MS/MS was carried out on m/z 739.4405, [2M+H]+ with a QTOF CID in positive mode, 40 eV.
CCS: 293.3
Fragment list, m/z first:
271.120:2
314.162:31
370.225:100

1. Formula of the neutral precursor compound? C20H27N5O2
2. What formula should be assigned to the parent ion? C40H55N10O4+
3. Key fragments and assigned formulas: 370.225 C20H28N5O2+, 314.162 C16H20N5O2+
4. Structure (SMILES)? CC1CCCCN1C(=O)c1ccc(NC(=O)c2cn(C(C)(C)C)nn2)cc1
